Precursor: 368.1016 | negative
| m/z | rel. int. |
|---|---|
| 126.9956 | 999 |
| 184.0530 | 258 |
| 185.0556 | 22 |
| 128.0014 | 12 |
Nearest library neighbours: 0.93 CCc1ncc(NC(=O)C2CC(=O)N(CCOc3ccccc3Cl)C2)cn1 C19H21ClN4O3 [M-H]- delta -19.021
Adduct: [M+HCOO]-
What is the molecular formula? C15H18ClN3O3
Q: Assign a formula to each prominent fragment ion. 184.0530 C9H11ClNO-, 126.9956 C6H4ClO-
Groups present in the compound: urea, benzene ring, aryl chloride
Inferred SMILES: Cc1cc(CNC(=O)NCC(C)Oc2cccc(Cl)c2)no1
Compound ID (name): 1-[2-(3-chlorophenoxy)propyl]-3-[(5-methyl-1,2-oxazol-3-yl)methyl]urea
Instrument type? Bruker timsTOF Pro 2
Which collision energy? stepped 20/40/60 eV
CCS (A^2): 191.8
